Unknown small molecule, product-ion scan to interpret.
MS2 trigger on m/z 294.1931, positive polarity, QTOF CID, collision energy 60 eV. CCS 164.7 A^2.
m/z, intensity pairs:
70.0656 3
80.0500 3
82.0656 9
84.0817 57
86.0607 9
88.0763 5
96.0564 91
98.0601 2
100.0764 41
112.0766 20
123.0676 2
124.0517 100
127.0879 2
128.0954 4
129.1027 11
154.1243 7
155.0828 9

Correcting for [M+H]+, the parent compound comes out at 294.1931 - 1.0073 = 293.1858 Da.
The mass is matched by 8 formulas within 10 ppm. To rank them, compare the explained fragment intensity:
C14H23N5O2 +2.2 ppm, 100%
C11H24FN5O3 -1.7 ppm, 99%
C12H28N3O3P -3.4 ppm, 75%
The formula C14H23N5O2 best accounts for the observed fragments, at +2.2 ppm and RDBE 6.
Formulas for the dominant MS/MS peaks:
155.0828 C7H11N2O2+, loss of C7H13N3
129.1027 C6H13N2O+, loss of C8H11N3O
124.0517 C5H6N3O+, loss of C9H18N2O
112.0766 C6H10NO+, loss of C8H14N4O
100.0764 C5H10NO+, loss of C9H14N4O; methylene-morpholinium
96.0564 C4H6N3+, loss of C10H18N2O2
86.0607 C4H8NO+, loss of C10H16N4O
84.0817 C5H10N+, loss of C9H14N4O2
82.0656 C5H8N+, loss of C9H16N4O2
Fragment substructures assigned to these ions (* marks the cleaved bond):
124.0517 *C(=O)Cc1nc(C)n[nH]1
100.0764 *C(*)N1CCOCC1
96.0564 *Cc1nc(C)n[nH]1
86.0607 *N1CCOCC1
Assigned: 2-(3-methyl-1H-1,2,4-triazol-5-yl)-1-[3-methyl-4-(morpholin-4-yl)pyrrolidin-1-yl]ethan-1-one / C14H23N5O2 / C1(C)CN(C(=O)Cc2nc(C)n[nH]2)CC1N1CCOCC1
